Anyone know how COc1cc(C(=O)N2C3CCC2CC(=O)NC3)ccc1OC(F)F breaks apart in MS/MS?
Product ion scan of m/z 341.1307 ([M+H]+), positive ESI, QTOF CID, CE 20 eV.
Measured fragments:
201.036,100
341.131,75
299.120,53
123.092,28
323.120,19
324.109,13
281.110,3
82.065,3
Collision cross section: 177.1
